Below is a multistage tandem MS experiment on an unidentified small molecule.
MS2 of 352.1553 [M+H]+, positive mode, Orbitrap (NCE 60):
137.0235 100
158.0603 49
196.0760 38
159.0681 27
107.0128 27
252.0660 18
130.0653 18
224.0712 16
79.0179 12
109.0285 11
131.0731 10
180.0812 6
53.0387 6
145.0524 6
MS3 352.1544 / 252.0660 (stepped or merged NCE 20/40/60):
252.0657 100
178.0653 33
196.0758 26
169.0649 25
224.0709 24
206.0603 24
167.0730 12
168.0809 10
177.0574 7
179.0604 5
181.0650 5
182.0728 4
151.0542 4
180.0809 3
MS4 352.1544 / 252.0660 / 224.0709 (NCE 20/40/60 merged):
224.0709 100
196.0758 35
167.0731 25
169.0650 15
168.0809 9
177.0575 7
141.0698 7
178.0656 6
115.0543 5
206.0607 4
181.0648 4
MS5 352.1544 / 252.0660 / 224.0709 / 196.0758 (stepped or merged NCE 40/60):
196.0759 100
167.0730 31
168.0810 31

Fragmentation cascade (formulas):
C21H22NO4+, minus C6H12O gives C15H10NO3+, minus CO gives C14H10NO2+, minus CO gives C13H10NO+
- State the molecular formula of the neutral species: C21H21NO4
- What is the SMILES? c12cc3c(cc1OCO2)C1(CO3)C(=O)N(CCCCC)c2ccccc21
